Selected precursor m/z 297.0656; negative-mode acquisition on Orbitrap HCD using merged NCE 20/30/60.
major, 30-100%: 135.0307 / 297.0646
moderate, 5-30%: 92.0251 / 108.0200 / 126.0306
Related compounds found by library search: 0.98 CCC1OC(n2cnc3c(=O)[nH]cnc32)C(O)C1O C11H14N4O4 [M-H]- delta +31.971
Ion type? [M-H]-
Calculate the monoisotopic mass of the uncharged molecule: 298.0736
MolecularFormula: C11H14N4O4S
Identify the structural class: 5-deoxy-5-thionucleosides
What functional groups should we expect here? alcohol; thioether; imidazole; pyrimidine
Connectivity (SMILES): CSCC1OC(n2cnc3c(=O)nc[nH]c32)C(O)C1O
Which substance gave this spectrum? 5'-Methylthioinosine
